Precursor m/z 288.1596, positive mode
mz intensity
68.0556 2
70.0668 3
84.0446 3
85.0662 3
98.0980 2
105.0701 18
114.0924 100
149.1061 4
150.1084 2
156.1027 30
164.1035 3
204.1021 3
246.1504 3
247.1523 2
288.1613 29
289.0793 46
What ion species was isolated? [M+H-H2O]+
Molecular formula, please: C17H23NO4
Top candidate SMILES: Cc1ccccc1CC(=O)N(CCC(=O)O)C1CCOCC1
Instrument: Bruker timsTOF Pro 2
Which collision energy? 20 eV
CCS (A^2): 163.2
